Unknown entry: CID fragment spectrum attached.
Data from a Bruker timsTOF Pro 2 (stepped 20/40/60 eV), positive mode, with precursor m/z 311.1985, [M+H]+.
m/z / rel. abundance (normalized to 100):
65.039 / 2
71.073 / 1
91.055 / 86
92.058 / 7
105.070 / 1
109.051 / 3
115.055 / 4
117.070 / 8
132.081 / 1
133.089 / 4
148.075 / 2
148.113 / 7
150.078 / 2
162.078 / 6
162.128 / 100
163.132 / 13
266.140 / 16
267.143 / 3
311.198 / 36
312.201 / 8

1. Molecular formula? C17H22N6
2. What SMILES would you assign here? Cc1cc(NCC(Cc2ccccc2)N(C)C)n2ncnc2n1
